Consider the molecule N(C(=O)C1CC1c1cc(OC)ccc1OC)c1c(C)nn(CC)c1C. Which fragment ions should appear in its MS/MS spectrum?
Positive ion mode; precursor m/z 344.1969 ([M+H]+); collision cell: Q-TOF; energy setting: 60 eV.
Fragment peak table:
# mass Relative
91.055 100
95.061 50
111.080 62
115.055 46
119.051 76
121.066 100
124.089 68
131.050 75
138.067 59
147.045 89
161.061 68
166.099 49
